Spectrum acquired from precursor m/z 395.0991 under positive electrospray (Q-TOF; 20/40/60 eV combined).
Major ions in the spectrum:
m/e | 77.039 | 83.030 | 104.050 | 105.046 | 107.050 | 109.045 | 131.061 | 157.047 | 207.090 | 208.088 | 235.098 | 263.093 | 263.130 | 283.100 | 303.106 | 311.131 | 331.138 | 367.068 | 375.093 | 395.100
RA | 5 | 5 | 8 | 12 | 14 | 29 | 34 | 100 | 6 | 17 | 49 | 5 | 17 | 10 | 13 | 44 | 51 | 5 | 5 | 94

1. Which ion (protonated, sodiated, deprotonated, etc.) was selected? [M+H]+
2. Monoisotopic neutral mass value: 394.0911
3. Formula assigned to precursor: C17H17F2N4O3S+
4. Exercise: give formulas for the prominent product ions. 375.093 C17H16FN4O3S+, 367.068 C15H13F2N4O3S+, 157.047 C8H7F2O+, 109.045 C7H6F+, 77.039 C6H5+
5. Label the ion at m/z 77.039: C6H5+
6. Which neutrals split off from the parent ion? FH (hydrogen fluoride) to 375.093, C2H4 (ethylene) to 367.068
7. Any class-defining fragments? 77.039 = phenyl
8. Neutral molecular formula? C17H16F2N4O3S
9. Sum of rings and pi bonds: 11
10. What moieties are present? benzene ring; pyridine
11. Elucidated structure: CCn1c(-c2ccccn2)nnc1S(=O)(=O)Cc1cccc(OC(F)F)c1
